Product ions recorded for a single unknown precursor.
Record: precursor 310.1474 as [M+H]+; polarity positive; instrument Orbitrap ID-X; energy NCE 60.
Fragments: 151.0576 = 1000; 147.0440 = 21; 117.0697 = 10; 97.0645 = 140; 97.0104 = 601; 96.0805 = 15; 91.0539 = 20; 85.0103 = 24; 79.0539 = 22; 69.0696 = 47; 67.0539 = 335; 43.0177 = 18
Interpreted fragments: 151.0576 C9H11S+; 97.0645 C6H9O+; 97.0104 C5H5S+; 69.0696 C5H9+; 67.0539 C5H7+. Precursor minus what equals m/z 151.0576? C7H13NO3. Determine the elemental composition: C16H23NO3S. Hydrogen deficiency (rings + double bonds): 6. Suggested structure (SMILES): O=C(NCC1(O)CCOCC1)C1(c2cccs2)CCCC1.
